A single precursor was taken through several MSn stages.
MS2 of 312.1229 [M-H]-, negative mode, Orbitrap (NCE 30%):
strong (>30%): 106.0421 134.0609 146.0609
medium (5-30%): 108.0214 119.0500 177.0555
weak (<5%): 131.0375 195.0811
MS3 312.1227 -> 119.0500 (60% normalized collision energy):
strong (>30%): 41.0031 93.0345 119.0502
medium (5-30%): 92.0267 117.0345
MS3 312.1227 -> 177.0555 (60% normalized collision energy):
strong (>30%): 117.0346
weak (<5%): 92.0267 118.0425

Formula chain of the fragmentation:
C18H18NO4- -(C10H11NO3)-> C8H7O-
C18H18NO4- -(C8H9NO)-> C10H9O3-
Question: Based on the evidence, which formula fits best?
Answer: C18H19NO4
Question: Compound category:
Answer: Carboxylic acids and derivatives / Amino acids, peptides, and analogues
Question: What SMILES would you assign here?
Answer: COc1ccccc1CC(C(=O)O)N(C)C(=O)c1ccccc1
